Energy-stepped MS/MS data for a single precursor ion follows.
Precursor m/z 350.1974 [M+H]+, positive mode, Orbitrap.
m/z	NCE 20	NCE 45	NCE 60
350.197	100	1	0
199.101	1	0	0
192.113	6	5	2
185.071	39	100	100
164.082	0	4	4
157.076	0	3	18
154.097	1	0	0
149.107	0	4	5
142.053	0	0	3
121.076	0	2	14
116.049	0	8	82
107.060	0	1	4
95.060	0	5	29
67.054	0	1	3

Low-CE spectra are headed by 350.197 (C20H24N5O+); high-CE spectra are headed by 185.071 (C11H9N2O+).
- Main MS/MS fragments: 185.071 C11H9N2O+, 157.076 C10H9N2+, 121.076 C7H9N2+, 116.049 C8H6N+, 95.060 C5H7N2+
- what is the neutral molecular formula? C20H23N5O
- Structure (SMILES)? Cn1nc(-c2ccccc2)cc1C(=O)N1CCC(c2ccnn2C)CC1
